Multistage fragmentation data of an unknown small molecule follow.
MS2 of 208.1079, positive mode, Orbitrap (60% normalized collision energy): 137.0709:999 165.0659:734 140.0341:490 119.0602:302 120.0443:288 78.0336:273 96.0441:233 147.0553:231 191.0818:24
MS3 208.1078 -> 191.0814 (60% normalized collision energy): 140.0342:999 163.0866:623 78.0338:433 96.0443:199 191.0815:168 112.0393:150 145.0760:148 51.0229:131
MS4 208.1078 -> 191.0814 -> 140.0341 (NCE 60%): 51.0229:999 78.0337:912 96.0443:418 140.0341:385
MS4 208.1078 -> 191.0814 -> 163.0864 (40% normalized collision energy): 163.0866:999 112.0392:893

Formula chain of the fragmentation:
C10H14N3O2+ -(H3N)-> C10H11N2O2+ -(CO)-> C9H11N2O+
1. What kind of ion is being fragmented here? [M+H]+
2. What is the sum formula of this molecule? C10H13N3O2
3. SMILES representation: n1cc(C(=O)O)ccc1N1CCNCC1
